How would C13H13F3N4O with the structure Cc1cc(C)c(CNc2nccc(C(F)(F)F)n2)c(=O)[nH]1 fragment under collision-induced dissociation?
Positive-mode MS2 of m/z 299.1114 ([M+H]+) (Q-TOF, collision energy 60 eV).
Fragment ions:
+++ (>30%): 93.058 / 108.081 / 136.077 [C8H10NO+] | ++ (5-30%): 77.039 / 79.055 / 80.051 / 81.071 / 91.055 / 92.051 / 106.066 / 107.073
Collision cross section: 161.9
